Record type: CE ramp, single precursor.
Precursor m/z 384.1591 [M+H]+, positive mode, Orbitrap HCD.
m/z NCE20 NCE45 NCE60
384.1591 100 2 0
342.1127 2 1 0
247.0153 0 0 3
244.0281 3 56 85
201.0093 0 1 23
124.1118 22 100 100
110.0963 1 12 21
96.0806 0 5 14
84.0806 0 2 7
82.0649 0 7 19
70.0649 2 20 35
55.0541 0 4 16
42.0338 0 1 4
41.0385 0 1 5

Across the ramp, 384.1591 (C17H26N3O5S+) is the base peak at the low end and 124.1118 (C8H14N+) at the high end.
FORMULA: C17H25N3O5S
CLASS: Benzenesulfonamides
SMILES: C=CCN1CCCC1CNC(=O)c1cc(S(N)(=O)=O)cc(OC)c1OC
NAME: Veralipride
